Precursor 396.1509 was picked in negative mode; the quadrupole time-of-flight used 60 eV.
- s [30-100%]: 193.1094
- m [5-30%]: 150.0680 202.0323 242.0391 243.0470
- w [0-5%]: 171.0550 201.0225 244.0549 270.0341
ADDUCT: [M-H]-
FORMULA: C20H23N5O2S
FRAGMENTS: 242.0391 C12H8N3OS-
GROUPS: lactam; secondary amine; urea; benzene ring; piperidine; pyrrolidine; thiazole
SMILES: O=C1CCc2cc(-c3csc(NC(=O)N4CCC5CNCC5C4)n3)ccc2N1
